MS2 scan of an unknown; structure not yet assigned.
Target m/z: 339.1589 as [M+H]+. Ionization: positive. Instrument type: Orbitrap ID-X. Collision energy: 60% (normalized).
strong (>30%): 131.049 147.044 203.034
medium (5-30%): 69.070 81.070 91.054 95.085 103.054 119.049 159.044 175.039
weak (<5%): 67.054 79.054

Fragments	203.034 C11H7O4+; 159.044 C10H7O2+; 81.070 C6H9+
Formula	C21H22O4
Rdbe	11
Smiles	C(C)(C)=CCCC(C)=CCOc1c2ccoc2cc2oc(=O)ccc12
Name	Bergamottin
